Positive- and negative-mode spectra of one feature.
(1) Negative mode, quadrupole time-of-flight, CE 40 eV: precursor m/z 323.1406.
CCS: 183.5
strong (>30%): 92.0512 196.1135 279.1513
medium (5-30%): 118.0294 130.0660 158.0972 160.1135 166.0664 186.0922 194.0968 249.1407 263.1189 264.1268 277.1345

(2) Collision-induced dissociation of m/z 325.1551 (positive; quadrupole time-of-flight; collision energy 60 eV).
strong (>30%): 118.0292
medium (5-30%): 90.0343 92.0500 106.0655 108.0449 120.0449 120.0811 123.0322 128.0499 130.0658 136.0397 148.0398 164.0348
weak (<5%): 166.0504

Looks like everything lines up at 324.1479 from 323.1406 as [M-H]-, 324.1478 from 325.1551 as [M+H]+ neutral.
Provide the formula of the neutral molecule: C19H20N2O3
For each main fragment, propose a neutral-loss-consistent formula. from the [M+H]+ precursor, 164.0348 C8H6NO3+, 136.0397 C7H6NO2+, 128.0499 C9H6N+, 118.0292 C7H4NO+, 92.0500 C6H6N+
What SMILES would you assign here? Cc1c(C(=O)O)cncc1C(=O)N1CCCC(C)c2ccccc21
